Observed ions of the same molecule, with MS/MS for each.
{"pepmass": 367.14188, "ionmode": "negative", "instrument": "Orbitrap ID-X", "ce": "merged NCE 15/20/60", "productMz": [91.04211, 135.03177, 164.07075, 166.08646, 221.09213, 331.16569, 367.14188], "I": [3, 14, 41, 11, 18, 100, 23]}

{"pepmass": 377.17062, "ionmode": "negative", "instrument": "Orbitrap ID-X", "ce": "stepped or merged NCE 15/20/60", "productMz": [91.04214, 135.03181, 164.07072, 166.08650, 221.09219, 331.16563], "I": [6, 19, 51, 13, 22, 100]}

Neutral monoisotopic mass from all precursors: 332.1725 from 367.14188 as [M+Cl]-, 332.1724 from 377.17062 as [M+HCOO]-.
1. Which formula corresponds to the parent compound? C18H24N2O4
2. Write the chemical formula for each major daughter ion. from the [M+Cl]- precursor, 331.16569 C18H23N2O4-, 221.09213 C11H13N2O3-, 166.08646 C9H12NO2-, 164.07075 C9H10NO2-, 91.04211 C6H5N-
3. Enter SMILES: N(CC(=O)Nc1cccc(C(=O)OCC)c1)C(=O)C1CCCCC1
